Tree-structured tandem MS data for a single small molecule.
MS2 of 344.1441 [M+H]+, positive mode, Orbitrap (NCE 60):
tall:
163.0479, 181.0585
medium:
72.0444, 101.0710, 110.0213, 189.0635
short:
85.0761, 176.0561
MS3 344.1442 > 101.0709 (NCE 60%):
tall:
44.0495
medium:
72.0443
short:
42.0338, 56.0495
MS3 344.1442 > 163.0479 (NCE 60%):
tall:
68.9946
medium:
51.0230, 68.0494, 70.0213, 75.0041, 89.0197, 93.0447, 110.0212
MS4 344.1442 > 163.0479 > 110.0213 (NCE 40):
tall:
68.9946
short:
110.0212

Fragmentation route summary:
C13H17F3N7O+ -(C9H8F3N5)-> C4H9N2O+
C13H17F3N7O+ -(C7H11N5O)-> C6H6F3N2+ -(C3H3N)-> C3H3F3N+
1. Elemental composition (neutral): C13H16F3N7O
2. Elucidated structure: Cn1nc(Cn2cc(CN3CCNC(=O)C3)nn2)cc1C(F)(F)F
